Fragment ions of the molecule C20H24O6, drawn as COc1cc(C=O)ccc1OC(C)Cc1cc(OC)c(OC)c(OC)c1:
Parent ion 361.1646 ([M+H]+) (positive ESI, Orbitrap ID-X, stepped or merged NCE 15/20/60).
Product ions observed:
w [below 5%] | 147.0442, 151.0755, 194.0941
m [5-30%] | 163.0755, 178.0992, 179.0706, 181.0862
s [above 30% of base peak] | 209.1177
